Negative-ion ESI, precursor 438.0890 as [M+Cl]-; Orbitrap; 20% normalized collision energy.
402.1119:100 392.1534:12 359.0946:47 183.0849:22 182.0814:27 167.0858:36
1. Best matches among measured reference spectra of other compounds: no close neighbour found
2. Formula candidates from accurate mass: C22H18ClN5O (-1.0 ppm), C15H17F4N7S (-1.6 ppm), C19H18F5NO3 (-2.7 ppm); 79 CHNOPSFCl formulas within 5 ppm
3. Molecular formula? C22H18ClN5O
4. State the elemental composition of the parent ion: C22H18Cl2N5O-
5. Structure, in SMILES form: O=C(NCc1nnnn1-c1ccc(Cl)cc1)C(c1ccccc1)c1ccccc1
